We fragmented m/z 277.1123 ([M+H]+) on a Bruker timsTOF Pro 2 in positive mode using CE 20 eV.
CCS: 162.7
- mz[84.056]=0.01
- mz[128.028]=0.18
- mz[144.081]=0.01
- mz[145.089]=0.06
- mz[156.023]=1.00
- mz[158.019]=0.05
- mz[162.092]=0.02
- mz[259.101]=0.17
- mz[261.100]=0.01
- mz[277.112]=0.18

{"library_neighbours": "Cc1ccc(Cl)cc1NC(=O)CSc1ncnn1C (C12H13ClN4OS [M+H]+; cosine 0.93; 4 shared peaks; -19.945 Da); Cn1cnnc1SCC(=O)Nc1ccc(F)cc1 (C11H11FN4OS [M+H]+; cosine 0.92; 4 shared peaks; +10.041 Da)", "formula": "C13H16N4OS", "groups": "amide, thioether, benzene ring", "smiles": "Cc1cccc(NC(=O)CSc2ncnn2C)c1C"}
